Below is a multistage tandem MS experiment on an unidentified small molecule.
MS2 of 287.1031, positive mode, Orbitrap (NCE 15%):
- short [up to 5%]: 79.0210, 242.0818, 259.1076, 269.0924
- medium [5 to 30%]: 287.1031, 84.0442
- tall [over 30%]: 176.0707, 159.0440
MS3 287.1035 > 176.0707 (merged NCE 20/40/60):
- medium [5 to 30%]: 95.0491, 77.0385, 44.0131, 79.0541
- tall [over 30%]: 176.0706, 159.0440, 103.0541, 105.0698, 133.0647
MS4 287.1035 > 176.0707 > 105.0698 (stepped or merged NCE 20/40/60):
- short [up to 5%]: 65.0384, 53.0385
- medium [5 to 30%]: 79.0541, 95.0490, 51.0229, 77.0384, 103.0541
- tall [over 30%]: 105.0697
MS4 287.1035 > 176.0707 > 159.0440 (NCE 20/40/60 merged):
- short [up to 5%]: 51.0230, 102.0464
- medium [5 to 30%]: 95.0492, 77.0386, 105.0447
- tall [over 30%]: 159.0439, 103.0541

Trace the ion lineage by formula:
C15H15N2O4+ -(C5H5NO2)-> C10H10NO2+ -(C2HNO2)-> C8H9+
C15H15N2O4+ -(C5H5NO2)-> C10H10NO2+ -(H3N)-> C10H7O2+
Name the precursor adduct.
[M+H]+
What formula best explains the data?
C15H14N2O4
Molecular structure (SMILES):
N(C(=O)c1cc2cc(C)ccc2o1)C1CCC(=O)NC1=O
